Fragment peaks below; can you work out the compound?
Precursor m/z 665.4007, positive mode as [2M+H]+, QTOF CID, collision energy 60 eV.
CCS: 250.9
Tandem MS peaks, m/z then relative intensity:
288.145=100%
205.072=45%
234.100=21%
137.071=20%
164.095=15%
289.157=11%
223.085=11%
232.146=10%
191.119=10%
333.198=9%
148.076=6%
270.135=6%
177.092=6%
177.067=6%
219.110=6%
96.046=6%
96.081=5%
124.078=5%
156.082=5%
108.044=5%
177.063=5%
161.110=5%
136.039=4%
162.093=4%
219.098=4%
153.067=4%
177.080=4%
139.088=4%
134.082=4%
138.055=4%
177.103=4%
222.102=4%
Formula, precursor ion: C32H49N12O4+
Fragment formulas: 288.145 C14H18N5O2+; 270.135 C14H16N5O+; 234.100 C10H12N5O2+; 205.072 C9H9N4O2+; 137.071 C7H9N2O+
Looking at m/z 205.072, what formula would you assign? C9H9N4O2+
Predicted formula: C16H24N6O2
What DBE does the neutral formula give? 8
Connectivity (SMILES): Cc1cc(Cn2nnc(C(=O)NCC(C3CC3)N(C)C)c2C)on1
